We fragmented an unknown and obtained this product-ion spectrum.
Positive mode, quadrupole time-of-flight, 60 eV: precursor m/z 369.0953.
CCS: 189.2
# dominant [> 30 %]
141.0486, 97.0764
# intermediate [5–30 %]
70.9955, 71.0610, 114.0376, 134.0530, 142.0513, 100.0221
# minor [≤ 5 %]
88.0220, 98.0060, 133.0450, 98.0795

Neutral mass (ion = [M+H]+): 369.0953 - 1.0073 = 368.0880 Da.
Elemental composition C16H18ClFN4OS (+1.7 ppm, RDBE 9), picked from 148 formulas within 10 ppm.
Annotated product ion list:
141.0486 C6H9N2S+, loss of C10H10ClFN2O
134.0530 C9H7F+, loss of C7H12ClN4OS
133.0450 C9H6F+, loss of C7H13ClN4OS
100.0221 C4H6NS+, loss of C12H13ClFN3O
98.0060 C4H4NS+, loss of C12H15ClFN3O
97.0764 C5H9N2+, loss of C11H10ClFN2OS
71.0610 C3H7N2+, loss of C13H12ClFN2OS
The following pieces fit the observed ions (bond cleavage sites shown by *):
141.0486 *Cc1csc(N(C)C)n1
134.0530 *c1ccc(C2CC2*)cc1F
133.0450 *c1ccc(C2CC2*)cc1F
100.0221 *Cc1csc(*)n1
The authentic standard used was 3-[(1R,2S)-2-(4-chloro-3-fluorophenyl)cyclopropyl]-1-{[2-(dimethylamino)-1,3-thiazol-4-yl]methyl}urea, C16H18ClFN4OS, SMILES CN(C)c1nc(CNC(=O)NC2CC2c2ccc(Cl)c(F)c2)cs1.
Chiral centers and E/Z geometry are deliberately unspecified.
